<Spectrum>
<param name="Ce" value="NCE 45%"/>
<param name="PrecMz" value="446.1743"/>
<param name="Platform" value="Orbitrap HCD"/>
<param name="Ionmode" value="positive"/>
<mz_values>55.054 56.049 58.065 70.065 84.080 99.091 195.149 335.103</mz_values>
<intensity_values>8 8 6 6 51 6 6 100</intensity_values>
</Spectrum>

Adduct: [M+H]+
Formula: C22H27N3O5S
Fragments: 84.080 C5H10N+; 56.049 C3H6N+; 55.054 C4H7+
Smiles: C(=O)(Nc1ccccc1OCC)N1CC2CN(S(=O)(=O)c3ccc(C)cc3)CC(C1)O2
